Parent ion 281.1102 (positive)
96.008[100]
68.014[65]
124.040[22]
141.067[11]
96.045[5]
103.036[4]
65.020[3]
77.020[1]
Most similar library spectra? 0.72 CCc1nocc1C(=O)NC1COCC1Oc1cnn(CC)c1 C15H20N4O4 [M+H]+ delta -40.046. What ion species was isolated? [M+H]+. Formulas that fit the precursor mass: C15H18FO2P (+0.3 ppm), C9H17F5N2S (-1.2 ppm), C11H15F3N2O3 (-2.0 ppm); 27 CHNOPSFCl formulas within 10 ppm. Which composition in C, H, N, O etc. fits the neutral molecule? C11H15F3N2O3. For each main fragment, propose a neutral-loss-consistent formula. 124.040 C6H6NO2+; 103.036 C5H5F2+; 96.045 C5H6NO+; 96.008 C4H2NO2+; 65.020 C2H3F2+. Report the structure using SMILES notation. CCc1nocc1C(=O)NC(C)(C)C(O)C(F)(F)F. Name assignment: 3-ethyl-N-(4,4,4-trifluoro-3-hydroxy-2-methylbutan-2-yl)-1,2-oxazole-4-carboxamide. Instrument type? Bruker timsTOF Pro 2. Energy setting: 40 eV. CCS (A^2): 154.8.
